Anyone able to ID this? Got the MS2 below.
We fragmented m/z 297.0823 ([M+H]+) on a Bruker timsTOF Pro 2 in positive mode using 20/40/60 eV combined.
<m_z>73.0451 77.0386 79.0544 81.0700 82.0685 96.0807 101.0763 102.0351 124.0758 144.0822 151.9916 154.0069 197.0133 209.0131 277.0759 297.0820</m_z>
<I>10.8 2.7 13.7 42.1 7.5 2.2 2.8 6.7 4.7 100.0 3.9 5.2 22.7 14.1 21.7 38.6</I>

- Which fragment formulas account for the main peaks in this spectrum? 277.0759 C12H13N4O2S+, 209.0131 C7H5N4O2S+, 197.0133 C6H5N4O2S+, 144.0822 C7H11FNO+, 81.0700 C6H9+
- Calculated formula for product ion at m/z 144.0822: C7H11FNO+
- Neutral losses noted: FH (hydrogen fluoride) to 277.0759
- Identify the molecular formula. C12H13FN4O2S
- Count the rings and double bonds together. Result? 8
- Output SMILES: CC1(F)CCN(C(=O)c2nnc(-c3cscn3)o2)CC1
